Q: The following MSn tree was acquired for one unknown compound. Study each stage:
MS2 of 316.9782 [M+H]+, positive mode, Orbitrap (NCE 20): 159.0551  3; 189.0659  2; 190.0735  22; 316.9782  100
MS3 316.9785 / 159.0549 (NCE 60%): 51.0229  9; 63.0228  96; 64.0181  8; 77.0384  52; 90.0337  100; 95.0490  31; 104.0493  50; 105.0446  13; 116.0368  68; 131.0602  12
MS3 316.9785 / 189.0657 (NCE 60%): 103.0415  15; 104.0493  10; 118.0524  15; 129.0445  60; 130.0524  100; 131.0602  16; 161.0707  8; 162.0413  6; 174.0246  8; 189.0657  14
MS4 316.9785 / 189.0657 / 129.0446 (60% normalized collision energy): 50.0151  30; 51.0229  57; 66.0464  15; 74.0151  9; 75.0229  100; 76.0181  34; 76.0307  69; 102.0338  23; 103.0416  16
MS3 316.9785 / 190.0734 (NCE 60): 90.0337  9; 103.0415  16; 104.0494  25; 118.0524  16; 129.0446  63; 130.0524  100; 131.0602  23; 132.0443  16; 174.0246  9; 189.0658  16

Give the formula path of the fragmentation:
C10H10IN2O2+, minus CH3IO gives C9H7N2O+
C10H10IN2O2+, minus HI gives C10H9N2O2+, minus C2H4O2 gives C8H5N2+
C10H10IN2O2+, minus I gives C10H10N2O2+
FORMULA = C10H9IN2O2
NAME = Methyl 3-iodo-2-methyl-2H-indazole-6-carboxylate
SMILES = COC(=O)c1ccc2c(I)n(C)nc2c1
